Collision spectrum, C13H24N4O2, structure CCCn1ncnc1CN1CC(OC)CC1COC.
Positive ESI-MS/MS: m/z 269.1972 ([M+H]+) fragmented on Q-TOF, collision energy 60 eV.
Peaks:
s, above 30% of base peak | 86.060 94.065 96.082 158.118
m, 5-30% | 71.049 80.050 81.057 85.065 93.058 97.065 126.092 128.107
